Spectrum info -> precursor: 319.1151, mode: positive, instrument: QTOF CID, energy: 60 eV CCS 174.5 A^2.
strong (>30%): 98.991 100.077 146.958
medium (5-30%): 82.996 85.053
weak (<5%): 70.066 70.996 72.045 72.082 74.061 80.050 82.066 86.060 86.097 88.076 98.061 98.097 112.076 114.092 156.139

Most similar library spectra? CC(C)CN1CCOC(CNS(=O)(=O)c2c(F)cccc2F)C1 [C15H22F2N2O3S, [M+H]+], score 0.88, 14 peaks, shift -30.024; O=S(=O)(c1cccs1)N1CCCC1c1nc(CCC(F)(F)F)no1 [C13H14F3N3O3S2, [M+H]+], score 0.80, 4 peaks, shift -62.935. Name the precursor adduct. [M+H]+. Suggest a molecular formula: C13H22N2O3S2. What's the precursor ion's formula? C13H23N2O3S2+. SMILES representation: CC(C)CN1CCOC(CNS(=O)(=O)c2cccs2)C1.
